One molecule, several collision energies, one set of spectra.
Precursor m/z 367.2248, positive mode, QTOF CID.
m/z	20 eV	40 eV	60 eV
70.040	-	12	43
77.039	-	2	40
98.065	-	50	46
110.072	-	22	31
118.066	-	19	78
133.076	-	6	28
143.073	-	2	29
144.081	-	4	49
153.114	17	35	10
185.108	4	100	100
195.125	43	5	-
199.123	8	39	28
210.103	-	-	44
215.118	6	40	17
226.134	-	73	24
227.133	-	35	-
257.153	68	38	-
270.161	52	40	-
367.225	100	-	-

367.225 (C20H27N6O+) rules the low-energy spectrum, and 185.108 (C12H13N2+) rules the high-energy one.
Q: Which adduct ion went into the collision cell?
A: [M+H]+
Q: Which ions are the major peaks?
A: 270.161 C16H20N3O+; 257.153 C13H17N6+; 226.134 C14H16N3+; 215.118 C13H15N2O+; 210.103 C13H12N3+; 199.123 C13H15N2+; 195.125 C9H15N4O+; 185.108 C12H13N2+
Q: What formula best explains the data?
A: C20H26N6O
Q: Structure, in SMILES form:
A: CCn1ncnc1CN1CCOCC1c1c(C)nn(-c2ccccc2)c1C
Q: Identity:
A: 3-(3,5-dimethyl-1-phenyl-1H-pyrazol-4-yl)-4-[(1-ethyl-1H-1,2,4-triazol-5-yl)methyl]morpholine
